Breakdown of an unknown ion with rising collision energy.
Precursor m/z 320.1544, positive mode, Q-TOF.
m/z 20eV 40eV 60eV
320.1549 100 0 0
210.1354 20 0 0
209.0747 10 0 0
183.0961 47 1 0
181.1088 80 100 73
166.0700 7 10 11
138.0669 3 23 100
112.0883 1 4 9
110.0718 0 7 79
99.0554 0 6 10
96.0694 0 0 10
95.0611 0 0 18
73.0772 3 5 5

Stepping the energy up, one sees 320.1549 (C15H22N5OS+) lose its lead to 138.0669 (C6H8N3O+).
ADDUCT	[M+H]+
FRAGMENTS	210.1354 C9H16N5O+; 183.0961 C9H15N2S+; 181.1088 C8H13N4O+; 166.0700 C9H12NS+; 138.0669 C6H8N3O+; 110.0718 C5H8N3+; 95.0611 C5H7N2+
FORMULA	C15H21N5OS
NAME	3-(1,3-dimethyl-1H-pyrazol-4-yl)-1-(2-{4H,5H,6H,7H-thieno[3,2-c]pyridin-5-yl}ethyl)urea
SMILES	Cc1nn(C)cc1NC(=O)NCCN1CCc2sccc2C1
